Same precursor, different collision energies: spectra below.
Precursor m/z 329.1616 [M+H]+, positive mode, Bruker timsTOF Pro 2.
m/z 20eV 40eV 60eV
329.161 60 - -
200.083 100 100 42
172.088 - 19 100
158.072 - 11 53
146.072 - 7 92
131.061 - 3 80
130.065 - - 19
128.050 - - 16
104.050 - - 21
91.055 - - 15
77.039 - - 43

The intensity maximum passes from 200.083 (C11H10N3O+) at low energy to 172.088 (C10H10N3+) at high energy.
FRAGMENTS	200.083 C11H10N3O+; 172.088 C10H10N3+; 158.072 C9H8N3+; 146.072 C8H8N3+; 104.050 C7H6N+; 77.039 C6H5+
FORMULA	C17H20N4O3
SMILES	CC1(C(=O)O)CCN(C(=O)CCc2nncn2-c2ccccc2)C1
